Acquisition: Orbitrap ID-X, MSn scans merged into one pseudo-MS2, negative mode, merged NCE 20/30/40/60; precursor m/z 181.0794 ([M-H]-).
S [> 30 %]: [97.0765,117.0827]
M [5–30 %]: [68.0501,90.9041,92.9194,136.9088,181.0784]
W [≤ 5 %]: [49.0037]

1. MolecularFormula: C6H12F2N2O2
2. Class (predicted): Organic acids and derivatives > Carboxylic acids and derivatives > Amino acids, peptides, and analogues
3. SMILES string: NCCCC(N)(C(=O)O)C(F)F
4. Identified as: Eflornithine
